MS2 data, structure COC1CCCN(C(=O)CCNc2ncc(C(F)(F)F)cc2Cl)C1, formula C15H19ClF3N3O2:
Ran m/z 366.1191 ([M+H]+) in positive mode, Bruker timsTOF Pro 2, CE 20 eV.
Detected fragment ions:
84.081 3
116.107 47
138.092 2
170.118 7
209.009 12
251.020 100
366.120 27
